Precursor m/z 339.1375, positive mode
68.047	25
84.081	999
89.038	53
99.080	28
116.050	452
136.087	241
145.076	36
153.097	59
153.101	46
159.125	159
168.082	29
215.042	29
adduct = [M+H]+
neutral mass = 338.1300
candidate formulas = C16H22N2O4S (+0.6 ppm), C13H24Cl2N4O2 (+7.7 ppm), C18H20F2O4 (-8.1 ppm), C13H26N2O4S2 (-9.4 ppm); 66 CHNOPSFCl formulas within 10 ppm
formula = C16H22N2O4S
fragments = 159.125 C8H17NO2+; 116.050 C8H6N+; 89.038 C7H5+; 84.081 C5H10N+
smiles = COCC1CN(S(=O)(=O)Cc2cccc(C#N)c2)CC(C)(C)O1
instrument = Bruker timsTOF Pro 2
collision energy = 40 eV
ccs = 173.5
